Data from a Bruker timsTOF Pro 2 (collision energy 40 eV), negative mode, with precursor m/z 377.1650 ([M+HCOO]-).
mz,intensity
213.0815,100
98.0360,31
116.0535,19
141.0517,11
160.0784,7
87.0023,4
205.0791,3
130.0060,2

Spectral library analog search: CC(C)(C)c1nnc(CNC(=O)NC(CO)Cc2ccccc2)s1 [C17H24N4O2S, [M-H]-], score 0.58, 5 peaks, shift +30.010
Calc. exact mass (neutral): 332.1671
Formula: C17H24N4OS
Putative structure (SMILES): s1c(CNC(=O)NCCc2ccccc2C)nnc1C(C)(C)C
Proposed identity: 3-[(5-tert-butyl-1,3,4-thiadiazol-2-yl)methyl]-1-[2-(2-methylphenyl)ethyl]urea
